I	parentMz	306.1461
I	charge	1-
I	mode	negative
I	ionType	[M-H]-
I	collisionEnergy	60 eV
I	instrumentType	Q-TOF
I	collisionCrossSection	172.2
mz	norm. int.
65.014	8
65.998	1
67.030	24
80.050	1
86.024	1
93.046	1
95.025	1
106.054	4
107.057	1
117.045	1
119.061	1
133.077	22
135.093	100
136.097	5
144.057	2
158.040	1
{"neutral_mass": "307.1532", "precursor_ion": "C15H20N3O4-", "formula": "C15H21N3O4", "rdbe": "7", "groups": "carboxylic acid; amide; morpholine; pyrazole", "smiles": "O=C(O)CC1CN(C(=O)c2ccn(C3CCCC3)n2)CCO1", "name": "2-[4-(1-cyclopentyl-1H-pyrazole-3-carbonyl)morpholin-2-yl]acetic acid"}
